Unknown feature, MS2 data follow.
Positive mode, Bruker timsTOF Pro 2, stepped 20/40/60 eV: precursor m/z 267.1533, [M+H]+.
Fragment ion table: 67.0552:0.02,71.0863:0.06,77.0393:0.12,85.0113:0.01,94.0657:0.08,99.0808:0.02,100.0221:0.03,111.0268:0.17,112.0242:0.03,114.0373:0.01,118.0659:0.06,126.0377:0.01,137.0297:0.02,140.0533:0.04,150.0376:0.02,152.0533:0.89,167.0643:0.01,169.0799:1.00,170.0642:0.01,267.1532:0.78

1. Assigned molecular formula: C14H22N2OS
2. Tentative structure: O=C(C(CC)CC)N1CCCC1c1csc(C)n1
